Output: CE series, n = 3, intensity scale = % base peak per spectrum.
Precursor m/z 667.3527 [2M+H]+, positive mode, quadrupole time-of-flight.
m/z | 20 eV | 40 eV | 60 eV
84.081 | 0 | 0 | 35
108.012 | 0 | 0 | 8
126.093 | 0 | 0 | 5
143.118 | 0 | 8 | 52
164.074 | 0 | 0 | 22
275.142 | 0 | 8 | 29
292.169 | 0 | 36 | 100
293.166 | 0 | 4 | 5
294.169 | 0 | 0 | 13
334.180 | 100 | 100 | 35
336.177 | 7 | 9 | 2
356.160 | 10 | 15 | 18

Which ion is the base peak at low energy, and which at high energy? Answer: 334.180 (C14H28N3O4S+) and 292.169 (C12H26N3O3S+), respectively.
Q: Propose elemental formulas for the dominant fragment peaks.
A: 334.180 C14H28N3O4S+; 292.169 C12H26N3O3S+; 275.142 C12H23N2O3S+; 164.074 C6H14NO2S+; 143.118 C7H15N2O+; 84.081 C5H10N+
Q: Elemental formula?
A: C14H27N3O4S
Q: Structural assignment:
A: C(C(C)C)C(NS(C)(=O)=O)C(=O)N1CCCC(NC(C)=O)C1
